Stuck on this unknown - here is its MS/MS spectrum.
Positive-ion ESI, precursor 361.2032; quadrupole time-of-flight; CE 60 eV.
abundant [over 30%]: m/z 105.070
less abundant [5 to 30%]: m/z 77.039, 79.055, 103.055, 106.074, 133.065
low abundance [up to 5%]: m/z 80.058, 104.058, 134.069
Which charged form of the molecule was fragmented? [M+H]+. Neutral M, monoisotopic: 360.1950. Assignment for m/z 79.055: C6H7+. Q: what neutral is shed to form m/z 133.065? C13H16N4. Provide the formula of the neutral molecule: C22H24N4O. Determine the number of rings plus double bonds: 13. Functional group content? amide; benzene ring; piperidine. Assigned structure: c1(C)cc(C)cc(C(=O)N2CCC(c3nc(-c4ccccc4)n[nH]3)CC2)c1.
